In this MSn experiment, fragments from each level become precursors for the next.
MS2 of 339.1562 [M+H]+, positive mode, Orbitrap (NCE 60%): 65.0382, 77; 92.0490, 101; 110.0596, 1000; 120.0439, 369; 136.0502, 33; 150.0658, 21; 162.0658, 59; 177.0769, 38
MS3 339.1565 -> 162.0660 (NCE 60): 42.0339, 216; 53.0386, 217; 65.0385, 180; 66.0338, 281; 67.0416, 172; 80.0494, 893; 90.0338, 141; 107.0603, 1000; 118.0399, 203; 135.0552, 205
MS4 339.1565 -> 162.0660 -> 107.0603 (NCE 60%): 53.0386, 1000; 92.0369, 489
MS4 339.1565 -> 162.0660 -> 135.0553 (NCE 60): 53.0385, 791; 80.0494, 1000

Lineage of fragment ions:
C17H19N6O2+ -(C9H11N3O)-> C8H8N3O+ -(C2HNO)-> C6H7N2+
C17H19N6O2+ -(C9H11N3O)-> C8H8N3O+ -(CHN)-> C7H7N2O+
Elemental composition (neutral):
C17H18N6O2
What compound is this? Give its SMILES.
Cc1noc2ncnc(N3CCN(C(=O)Cc4ccccn4)CC3)c12
